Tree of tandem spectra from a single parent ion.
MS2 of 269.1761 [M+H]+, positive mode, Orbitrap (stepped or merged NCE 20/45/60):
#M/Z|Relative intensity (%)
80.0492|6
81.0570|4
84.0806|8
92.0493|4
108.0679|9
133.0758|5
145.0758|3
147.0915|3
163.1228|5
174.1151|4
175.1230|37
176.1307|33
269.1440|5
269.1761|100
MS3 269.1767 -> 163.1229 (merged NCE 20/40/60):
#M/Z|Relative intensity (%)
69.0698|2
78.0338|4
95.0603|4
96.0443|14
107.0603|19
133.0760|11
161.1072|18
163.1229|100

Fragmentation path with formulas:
C16H21N4+ -(C6H6N2)-> C10H15N2+
Q: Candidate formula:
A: C16H20N4
Q: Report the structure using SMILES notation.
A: c1cccc(NCc2ccnc(N3CCCCC3)c2)n1
